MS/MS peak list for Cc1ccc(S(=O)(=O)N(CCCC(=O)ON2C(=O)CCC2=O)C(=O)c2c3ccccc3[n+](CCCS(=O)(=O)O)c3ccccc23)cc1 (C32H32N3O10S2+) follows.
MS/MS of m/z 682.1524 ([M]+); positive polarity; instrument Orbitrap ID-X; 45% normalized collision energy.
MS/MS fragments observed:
123.011: 30 (C3H7O3S+);
180.081: 72 (C13H10N+);
205.076: 76;
206.060: 29 (C14H8NO+);
208.076: 100 (C14H10NO+);
245.107: 51;
317.071: 48;
327.080: 78 (C17H15N2O3S+)
